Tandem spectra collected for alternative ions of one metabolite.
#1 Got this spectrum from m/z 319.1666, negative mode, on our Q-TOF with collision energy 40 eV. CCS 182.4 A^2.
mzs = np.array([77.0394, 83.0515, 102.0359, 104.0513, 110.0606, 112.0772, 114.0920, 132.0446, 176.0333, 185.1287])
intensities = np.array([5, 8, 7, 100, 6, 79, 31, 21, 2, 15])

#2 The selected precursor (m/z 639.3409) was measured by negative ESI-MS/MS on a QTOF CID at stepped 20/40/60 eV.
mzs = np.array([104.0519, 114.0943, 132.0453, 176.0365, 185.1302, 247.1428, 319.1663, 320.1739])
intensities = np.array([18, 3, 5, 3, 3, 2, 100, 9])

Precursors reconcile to 320.1739 from 319.1666 as [M-H]-, 320.1741 from 639.3409 as [2M-H]-.
formula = C17H24N2O4
fragments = from the [M-H]- precursor, 185.1287 C9H17N2O2-; 132.0446 C8H6NO-; 114.0920 C6H12NO-; 112.0772 C6H10NO-; 104.0513 C7H6N-
smiles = CCOCC1CCCN(C(=O)NCc2ccc(C(=O)O)cc2)C1
